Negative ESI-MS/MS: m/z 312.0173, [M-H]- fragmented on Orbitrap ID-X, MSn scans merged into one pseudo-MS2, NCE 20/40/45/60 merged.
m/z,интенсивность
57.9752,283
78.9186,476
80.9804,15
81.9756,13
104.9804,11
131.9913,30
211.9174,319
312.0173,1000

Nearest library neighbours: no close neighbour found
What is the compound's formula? C12H16BrN3S
Fragmentation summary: 211.9174 C7H3BrNS-; 131.9913 C7H2NS-; 78.9186 Br-; 57.9752 CNS-
Suggested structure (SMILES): CN1CCN(C(=S)Nc2ccc(Br)cc2)CC1
What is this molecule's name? N-(4-bromophenyl)-4-methylpiperazine-1-carbothioamide
